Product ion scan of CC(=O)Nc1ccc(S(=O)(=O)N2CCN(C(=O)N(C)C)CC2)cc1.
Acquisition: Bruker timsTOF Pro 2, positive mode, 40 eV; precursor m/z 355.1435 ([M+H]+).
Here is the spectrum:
72.044 : 999;
93.034 : 84;
108.044 : 218;
120.045 : 62;
134.061 : 544;
156.012 : 44;
162.055 : 128;
198.023 : 314
CCS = 179.1
